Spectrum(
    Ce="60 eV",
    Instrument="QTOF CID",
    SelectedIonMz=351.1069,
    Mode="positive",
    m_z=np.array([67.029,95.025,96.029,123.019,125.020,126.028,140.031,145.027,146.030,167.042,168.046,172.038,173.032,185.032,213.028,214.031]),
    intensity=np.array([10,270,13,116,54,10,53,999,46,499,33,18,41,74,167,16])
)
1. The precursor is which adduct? [M+H]+
2. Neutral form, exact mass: 350.0991
3. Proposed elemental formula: C16H13F3N4O2
4. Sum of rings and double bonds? 11
5. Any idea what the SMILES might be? CCCn1nc(-c2nc(-c3cccc(C(F)(F)F)c3)no2)ccc1=O
